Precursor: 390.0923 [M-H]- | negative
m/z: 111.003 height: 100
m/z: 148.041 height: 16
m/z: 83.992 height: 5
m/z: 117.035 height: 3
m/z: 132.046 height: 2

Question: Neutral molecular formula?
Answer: C21H17N3O3S
Question: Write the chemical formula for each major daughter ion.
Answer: 148.041 C8H6NO2-, 111.003 C4H3N2S-
Question: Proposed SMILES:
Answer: Cc1ccc(NC(=O)c2oc3ccccc3c2CSc2ncccn2)c(O)c1
Question: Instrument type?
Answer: Bruker timsTOF Pro 2
Question: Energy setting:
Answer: 60 eV
Question: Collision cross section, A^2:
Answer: 195.2
